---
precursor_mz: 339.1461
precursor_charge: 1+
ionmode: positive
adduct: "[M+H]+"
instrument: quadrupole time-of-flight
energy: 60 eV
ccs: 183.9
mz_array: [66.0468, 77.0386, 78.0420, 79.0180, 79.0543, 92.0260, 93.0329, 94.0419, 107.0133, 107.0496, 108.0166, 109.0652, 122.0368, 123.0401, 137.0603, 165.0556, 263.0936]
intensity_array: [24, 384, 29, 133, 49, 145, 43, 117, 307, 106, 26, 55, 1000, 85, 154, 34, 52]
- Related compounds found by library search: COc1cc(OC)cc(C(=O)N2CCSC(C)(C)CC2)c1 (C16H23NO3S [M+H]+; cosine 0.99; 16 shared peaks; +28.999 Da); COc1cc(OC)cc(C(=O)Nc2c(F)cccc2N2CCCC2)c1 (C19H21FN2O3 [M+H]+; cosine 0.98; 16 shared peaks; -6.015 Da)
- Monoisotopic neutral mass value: 338.1379
- Chemical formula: C18H18N4O3
- What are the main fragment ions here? 263.0936 C15H11N4O+, 165.0556 C9H9O3+, 137.0603 C8H9O2+, 109.0652 C7H9O+, 107.0496 C7H7O+, 79.0543 C6H7+, 77.0386 C6H5+
- How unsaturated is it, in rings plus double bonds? 12
- Structural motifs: amide, methoxy, benzene ring
- So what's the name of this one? 3,5-dimethoxy-N-[2-(4-methyl-4H-1,2,4-triazol-3-yl)phenyl]benzamide
- Output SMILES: O=C(Nc1ccccc1-c1nncn1C)c1cc(OC)cc(OC)c1
